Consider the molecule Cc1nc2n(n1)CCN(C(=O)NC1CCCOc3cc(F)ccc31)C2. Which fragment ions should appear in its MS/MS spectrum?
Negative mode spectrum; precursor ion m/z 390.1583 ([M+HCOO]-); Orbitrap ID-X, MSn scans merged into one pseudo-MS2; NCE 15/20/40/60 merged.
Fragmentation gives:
high [> 30 %]: [344.1524 [C17H19FN5O2-]; 137.0830 [C6H9N4-]]
mid [5–30 %]: [206.0619 [C11H9FNO2-]; 111.0251 [C6H4FO-]; 96.0564 [C4H6N3-]; 95.0486 [C4H5N3-]; 82.0406 [C3H4N3-]; 44.9977]
low [≤ 5 %]: [163.0562 [C10H8FO-]; 135.0673 [C6H7N4-]; 110.0720 [C5H8N3-]]
